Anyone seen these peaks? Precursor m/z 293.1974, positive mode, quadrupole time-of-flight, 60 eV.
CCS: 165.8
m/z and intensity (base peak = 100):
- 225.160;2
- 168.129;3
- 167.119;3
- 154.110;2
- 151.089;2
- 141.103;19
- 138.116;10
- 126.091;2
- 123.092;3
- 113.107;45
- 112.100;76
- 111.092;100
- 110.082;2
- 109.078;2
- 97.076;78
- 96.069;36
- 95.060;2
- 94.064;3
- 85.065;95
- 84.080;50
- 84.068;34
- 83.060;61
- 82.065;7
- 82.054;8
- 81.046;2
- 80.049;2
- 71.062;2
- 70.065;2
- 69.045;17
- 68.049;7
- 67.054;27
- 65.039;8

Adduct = [M+H]+
Formula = C15H24N4O2
Smiles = CCN1CCN(C(=O)C2CCCCO2)CC1c1ncc[nH]1
Name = 1-ethyl-2-(1H-imidazol-2-yl)-4-(oxane-2-carbonyl)piperazine
